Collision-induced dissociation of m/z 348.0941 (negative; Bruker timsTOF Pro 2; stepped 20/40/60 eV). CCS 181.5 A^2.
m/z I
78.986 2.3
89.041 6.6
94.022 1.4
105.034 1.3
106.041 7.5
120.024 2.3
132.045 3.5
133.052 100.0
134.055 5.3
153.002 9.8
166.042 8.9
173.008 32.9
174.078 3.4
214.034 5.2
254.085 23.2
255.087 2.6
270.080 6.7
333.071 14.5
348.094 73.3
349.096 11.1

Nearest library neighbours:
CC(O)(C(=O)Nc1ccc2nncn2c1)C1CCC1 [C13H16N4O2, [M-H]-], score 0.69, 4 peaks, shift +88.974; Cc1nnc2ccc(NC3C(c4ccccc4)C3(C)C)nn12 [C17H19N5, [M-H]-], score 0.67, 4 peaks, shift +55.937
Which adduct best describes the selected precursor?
[M-H]-
Composition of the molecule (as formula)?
C15H16FN5O2S
Q: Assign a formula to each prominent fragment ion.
333.071 C14H12FN5O2S-, 254.085 C13H9FN5-, 173.008 C7H6FO2S-, 153.002 C7H5O2S-, 133.052 C6H5N4-
Annotated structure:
Cc1nnc2ccc(NC(C)c3ccc(S(C)(=O)=O)c(F)c3)nn12
Which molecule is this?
N-[1-(3-fluoro-4-methanesulfonylphenyl)ethyl]-3-methyl-[1,2,4]triazolo[4,3-b]pyridazin-6-amine
